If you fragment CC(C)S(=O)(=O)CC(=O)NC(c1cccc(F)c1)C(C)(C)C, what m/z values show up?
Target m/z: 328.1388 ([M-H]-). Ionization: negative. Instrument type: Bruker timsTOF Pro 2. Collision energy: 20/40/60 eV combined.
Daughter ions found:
328.140 94 C16H23FNO3S-
286.093 4 C13H17FNO3S-
271.068 3 C12H14FNO3S-
222.131 5 C13H17FNO-
121.032 100 C4H9O2S-
78.987 80 CH3O2S-
77.978 3 CH2O2S-
63.963 7 O2S-
CCS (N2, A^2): 177.4
